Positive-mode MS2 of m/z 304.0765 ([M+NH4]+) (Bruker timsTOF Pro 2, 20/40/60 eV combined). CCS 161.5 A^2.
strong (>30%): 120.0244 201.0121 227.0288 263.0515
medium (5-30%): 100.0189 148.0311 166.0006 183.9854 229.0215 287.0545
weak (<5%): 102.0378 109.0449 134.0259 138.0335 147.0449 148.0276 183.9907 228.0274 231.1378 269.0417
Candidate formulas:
C11H17ClF2S2 (-0.5 ppm), C11H11FN2O4S (+1.1 ppm), C9H13F2O6P (+3.1 ppm), C7H10F3N4O3P (-5.5 ppm); 54 CHNOPSFCl formulas within 10 ppm
What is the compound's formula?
C11H11FN2O4S
Peak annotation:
269.0417 C11H10FN2O3S+; 227.0288 C9H8FN2O2S+; 201.0121 C10H5N2OS+; 120.0244 C7H3FN+
Known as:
(3R)-3-(2-cyano-3-fluorobenzenesulfonamido)butanoic acid
Structure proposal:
CC(CC(=O)O)NS(=O)(=O)c1cccc(F)c1C#N
